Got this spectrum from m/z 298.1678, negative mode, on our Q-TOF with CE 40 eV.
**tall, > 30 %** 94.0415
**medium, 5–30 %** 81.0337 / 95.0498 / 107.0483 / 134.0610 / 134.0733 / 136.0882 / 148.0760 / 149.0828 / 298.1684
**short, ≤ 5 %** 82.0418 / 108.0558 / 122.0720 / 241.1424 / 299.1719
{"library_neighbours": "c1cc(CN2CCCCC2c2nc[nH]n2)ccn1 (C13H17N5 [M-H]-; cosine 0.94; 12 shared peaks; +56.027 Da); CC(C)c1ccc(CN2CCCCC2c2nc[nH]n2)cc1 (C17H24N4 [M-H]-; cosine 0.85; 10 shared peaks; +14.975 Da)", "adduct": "[M-H]-", "neutral_mass": "299.1746", "candidate_formulas": "C16H21N5O (+1.6 ppm), C15H25NO5 (+6.0 ppm), C10H23F2N5O3 (-6.1 ppm); 17 CHNOPSFCl formulas within 10 ppm", "formula": "C16H21N5O", "fragments": "149.0828 C7H9N4-; 134.0733 C7H8N3-; 94.0415 C4H4N3-", "groups": "amide; tertiary amine; benzene ring; piperidine", "smiles": "CNC(=O)c1ccc(CN2CCCCC2c2nc[nH]n2)cc1"}
